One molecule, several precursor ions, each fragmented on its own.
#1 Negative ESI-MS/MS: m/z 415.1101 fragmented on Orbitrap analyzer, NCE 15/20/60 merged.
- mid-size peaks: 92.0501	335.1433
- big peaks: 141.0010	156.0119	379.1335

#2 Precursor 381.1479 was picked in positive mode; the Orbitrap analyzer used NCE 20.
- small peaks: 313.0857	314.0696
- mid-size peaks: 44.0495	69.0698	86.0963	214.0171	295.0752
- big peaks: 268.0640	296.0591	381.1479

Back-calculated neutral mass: 380.1407 from 415.1101 as [M+Cl]-; 380.1406 from 381.1479 as [M+H]+.
Formula: C18H24N2O5S
Fragments: from the [M+H]+ precursor, 296.0591 C13H14NO5S+, 268.0640 C12H14NO4S+, 214.0171 C8H8NO4S+, 86.0963 C5H12N+, 69.0698 C5H9+
Smiles: C=CCC(C)NC(=O)C1CCN(S(=O)(=O)c2ccc(C(=O)O)cc2)CC1
